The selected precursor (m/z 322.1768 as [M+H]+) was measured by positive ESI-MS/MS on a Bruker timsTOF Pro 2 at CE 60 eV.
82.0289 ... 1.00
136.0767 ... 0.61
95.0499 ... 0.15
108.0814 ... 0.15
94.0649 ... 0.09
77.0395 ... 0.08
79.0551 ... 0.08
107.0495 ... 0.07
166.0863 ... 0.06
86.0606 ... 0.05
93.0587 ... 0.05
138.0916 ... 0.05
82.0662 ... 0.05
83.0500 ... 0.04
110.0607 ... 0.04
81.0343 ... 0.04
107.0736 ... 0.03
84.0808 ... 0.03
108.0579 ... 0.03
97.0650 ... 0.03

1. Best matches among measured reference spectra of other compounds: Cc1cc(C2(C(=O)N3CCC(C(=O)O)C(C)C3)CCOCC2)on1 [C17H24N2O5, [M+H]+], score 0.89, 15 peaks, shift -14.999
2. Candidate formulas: C9H23N9O2S (-0.1 ppm), C16H23N3O4 (+2.1 ppm), C11H23F4N3O3 (+6.1 ppm); 26 CHNOPSFCl formulas within 10 ppm
3. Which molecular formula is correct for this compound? C16H23N3O4
4. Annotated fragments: 136.0767 C8H10NO+; 108.0814 C7H10N+; 95.0499 C6H7O+; 94.0649 C6H8N+; 82.0289 C4H4NO+
5. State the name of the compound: 3-methyl-4-[4-(3-methyl-1,2-oxazol-5-yl)oxane-4-carbonyl]-1,4-diazepan-2-one
6. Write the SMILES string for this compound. o1nc(C)cc1C1(C(=O)N2CCCNC(=O)C2C)CCOCC1
